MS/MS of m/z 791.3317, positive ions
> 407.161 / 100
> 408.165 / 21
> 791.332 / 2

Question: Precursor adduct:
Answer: [2M+Na]+
Question: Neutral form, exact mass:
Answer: 384.1710
Question: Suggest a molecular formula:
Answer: C19H21FN6O2
Question: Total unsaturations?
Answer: 12
Question: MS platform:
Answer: Bruker timsTOF Pro 2
Question: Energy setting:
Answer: 20 eV
Question: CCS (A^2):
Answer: 269.4
